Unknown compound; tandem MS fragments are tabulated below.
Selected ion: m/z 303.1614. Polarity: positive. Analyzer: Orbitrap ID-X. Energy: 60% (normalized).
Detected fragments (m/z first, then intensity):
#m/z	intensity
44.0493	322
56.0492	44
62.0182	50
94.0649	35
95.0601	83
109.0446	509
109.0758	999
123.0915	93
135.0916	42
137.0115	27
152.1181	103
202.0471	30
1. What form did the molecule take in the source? [M+H]+
2. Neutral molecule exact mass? 302.1543
3. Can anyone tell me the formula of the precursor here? C16H20FN4O+
4. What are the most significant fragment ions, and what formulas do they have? 152.1181 C8H14N3+; 123.0915 C7H11N2+; 109.0758 C6H9N2+; 109.0446 C7H6F+; 44.0493 C2H6N+
5. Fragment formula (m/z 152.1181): C8H14N3+
6. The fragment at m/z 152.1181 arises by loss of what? C8H6FNO
7. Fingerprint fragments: 109.0446 = fluorobenzyl
8. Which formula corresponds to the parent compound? C16H19FN4O
9. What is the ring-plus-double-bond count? 9
10. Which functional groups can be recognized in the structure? urea; benzene ring; pyrazole; aryl fluoride
11. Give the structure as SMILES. Cn1ncc2c1CCCN(C(=O)NCc1ccc(F)cc1)C2
